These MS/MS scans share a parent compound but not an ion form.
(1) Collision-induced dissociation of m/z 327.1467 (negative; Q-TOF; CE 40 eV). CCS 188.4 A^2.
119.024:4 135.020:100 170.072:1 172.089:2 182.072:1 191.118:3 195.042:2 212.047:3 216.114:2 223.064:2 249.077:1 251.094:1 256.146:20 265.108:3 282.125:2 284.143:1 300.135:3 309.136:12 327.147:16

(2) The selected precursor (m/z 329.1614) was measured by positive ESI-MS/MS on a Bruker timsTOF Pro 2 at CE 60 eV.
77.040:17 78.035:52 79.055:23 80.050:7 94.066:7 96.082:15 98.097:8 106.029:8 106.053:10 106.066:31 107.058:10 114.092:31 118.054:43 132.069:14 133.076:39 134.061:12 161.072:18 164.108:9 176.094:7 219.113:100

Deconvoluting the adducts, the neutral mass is 328.1540 from 327.1467 as [M-H]-, 328.1541 from 329.1614 as [M+H]+.
FORMULA: C17H20N4O3
FRAGMENTS: from the [M-H]- precursor, 309.136 C17H17N4O2-; 265.108 C15H13N4O-; 191.118 C11H15N2O-; 135.020 C6H3N2O2-; 119.024 C6H3N2O-
SMILES: C1(C)CN(c2ccc(C(=O)Nc3ncccc3O)cn2)CC(C)O1
